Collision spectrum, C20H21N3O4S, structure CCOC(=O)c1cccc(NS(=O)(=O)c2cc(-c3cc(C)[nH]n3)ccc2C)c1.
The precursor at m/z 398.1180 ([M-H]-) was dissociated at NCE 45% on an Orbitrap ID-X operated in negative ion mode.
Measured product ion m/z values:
mz_values = np.array([91.042, 92.050, 135.032, 163.063, 164.070, 170.084, 185.071, 188.040, 217.042, 260.117, 261.125, 262.133, 326.095, 334.154, 370.085, 398.116])
intensity_values = np.array([17.9, 24.6, 18.8, 34.0, 84.4, 97.4, 26.0, 28.6, 72.0, 44.8, 20.3, 100.0, 65.5, 21.5, 18.9, 42.6])
